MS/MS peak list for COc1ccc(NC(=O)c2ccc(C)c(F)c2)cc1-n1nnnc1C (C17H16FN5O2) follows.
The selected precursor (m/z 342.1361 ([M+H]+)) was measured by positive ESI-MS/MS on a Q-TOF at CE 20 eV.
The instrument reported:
137.0404 100 C8H6FO+
296.1200 53
283.1121 47
314.1298 22
179.0819 18
342.1369 18 C17H17FN5O2+
176.0823 10
299.1172 6
109.0451 4 C7H6F+
146.0713 4
148.0629 4
161.0718 3
147.0558 3
281.0957 2
